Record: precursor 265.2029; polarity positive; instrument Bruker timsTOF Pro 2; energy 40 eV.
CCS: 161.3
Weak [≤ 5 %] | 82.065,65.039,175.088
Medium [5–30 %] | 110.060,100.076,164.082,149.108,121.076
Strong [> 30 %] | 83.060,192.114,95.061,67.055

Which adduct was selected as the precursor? [M+H]+. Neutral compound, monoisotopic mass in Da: 264.1950. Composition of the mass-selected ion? C14H25N4O+. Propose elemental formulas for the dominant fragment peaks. 192.114 C10H14N3O+; 164.082 C8H10N3O+; 149.108 C9H13N2+; 110.060 C6H8NO+; 100.076 C5H10NO+; 95.061 C5H7N2+; 83.060 C4H7N2+; 67.055 C5H7+. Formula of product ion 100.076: C5H10NO+. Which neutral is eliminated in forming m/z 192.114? C4H11N. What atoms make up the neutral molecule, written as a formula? C14H24N4O. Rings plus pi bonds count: 5. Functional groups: urea; piperidine; pyrazole. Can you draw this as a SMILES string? c1c(C)cnn1C1CCN(C(=O)N(C)C(C)C)CC1.
